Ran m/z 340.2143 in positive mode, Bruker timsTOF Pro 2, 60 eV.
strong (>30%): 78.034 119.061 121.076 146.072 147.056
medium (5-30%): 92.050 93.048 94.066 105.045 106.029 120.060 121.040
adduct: [M+H]+
formula: C19H25N5O
smiles: n1ccccc1NCCNc1ncccc1C(=O)N1CCC(C)CC1
name: N2-[3-(4-methylpiperidine-1-carbonyl)pyridin-2-yl]-N1-(pyridin-2-yl)ethane-1,2-diamine
